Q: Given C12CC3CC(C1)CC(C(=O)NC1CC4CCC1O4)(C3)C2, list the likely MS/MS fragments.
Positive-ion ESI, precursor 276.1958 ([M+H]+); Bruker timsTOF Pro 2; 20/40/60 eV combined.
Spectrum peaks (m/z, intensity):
**S, 30-100%** 135.1174 [C10H15+]	276.1964 [C17H26NO2+]
**M, 5-30%** 93.0703 [C7H9+]	79.0542 [C6H7+]	107.0859 [C8H11+]
**W, 0-5%** 77.0385 [C6H5+]
Ion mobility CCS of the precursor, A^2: 166.4
